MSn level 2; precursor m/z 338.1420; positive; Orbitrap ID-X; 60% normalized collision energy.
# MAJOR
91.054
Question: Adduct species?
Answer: [M+H]+
Question: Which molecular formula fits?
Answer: C20H20ClN3
Question: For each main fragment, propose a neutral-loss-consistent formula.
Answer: 91.054 C7H7+
Question: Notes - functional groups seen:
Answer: secondary amine, benzene ring, pyrazole, aryl chloride
Question: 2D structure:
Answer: Clc1ccc(-c2nn(Cc3ccccc3)c3c2CCNCC3)cc1
